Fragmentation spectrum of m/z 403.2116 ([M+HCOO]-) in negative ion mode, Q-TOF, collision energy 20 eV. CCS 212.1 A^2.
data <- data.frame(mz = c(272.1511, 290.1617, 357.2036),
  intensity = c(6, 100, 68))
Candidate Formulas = C12H28F2N6O4 (-1.7 ppm), C18H26N6O2 (+4.7 ppm), C17H30N2O6 (+8.4 ppm); 36 CHNOPSFCl formulas within 10 ppm
Formula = C18H26N6O2
Fragments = 357.2036 C18H25N6O2-, 290.1617 C14H20N5O2-, 272.1511 C14H18N5O-
Neutral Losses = CH2O2 (formic acid from the adduct) to 357.2036
Rdbe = 9
Groups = amide, alcohol, pyrrolidine, pyrimidine
Smiles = CN(C)c1cc(N2CC(O)CC2CNC(=O)CCn2cccc2)ncn1
Name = N-{[(2R,4R)-1-[6-(dimethylamino)pyrimidin-4-yl]-4-hydroxypyrrolidin-2-yl]methyl}-3-(1H-pyrrol-1-yl)propanamide
